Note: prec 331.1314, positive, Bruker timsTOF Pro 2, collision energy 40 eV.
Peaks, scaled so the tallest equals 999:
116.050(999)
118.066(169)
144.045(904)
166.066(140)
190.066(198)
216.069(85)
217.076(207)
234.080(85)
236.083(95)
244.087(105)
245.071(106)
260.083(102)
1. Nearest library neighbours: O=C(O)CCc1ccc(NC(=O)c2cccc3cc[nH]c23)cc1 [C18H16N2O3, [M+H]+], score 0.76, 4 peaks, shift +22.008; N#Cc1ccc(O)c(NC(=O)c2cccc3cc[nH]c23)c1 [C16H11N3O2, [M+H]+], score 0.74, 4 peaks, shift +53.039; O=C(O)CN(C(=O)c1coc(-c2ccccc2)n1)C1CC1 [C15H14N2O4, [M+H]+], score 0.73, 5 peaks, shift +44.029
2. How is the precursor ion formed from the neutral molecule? [M+H]+
3. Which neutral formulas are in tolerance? C18H14N6O (+3.7 ppm), C14H28ClFOS2 (-3.9 ppm), C17H21F3OS (-7.3 ppm), C15H20F2N2O2S (+8.4 ppm); 60 CHNOPSFCl formulas within 10 ppm
4. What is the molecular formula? C18H14N6O
5. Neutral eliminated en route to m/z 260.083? C2H5N3
6. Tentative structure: O=C(Nc1cccc(-n2cccn2)c1)c1cccc(-n2ccnn2)c1
